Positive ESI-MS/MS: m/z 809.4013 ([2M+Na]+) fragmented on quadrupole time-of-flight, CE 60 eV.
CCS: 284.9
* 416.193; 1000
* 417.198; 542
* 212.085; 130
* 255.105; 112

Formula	C23H27N3O3
Precursor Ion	C46H54N6NaO6+
Smiles	CCC1CN(CC(=O)NCc2cccc(C(=O)NC3CC3)c2)c2ccccc2O1
Name	N-cyclopropyl-3-{[2-(2-ethyl-3,4-dihydro-2H-1,4-benzoxazin-4-yl)acetamido]methyl}benzamide
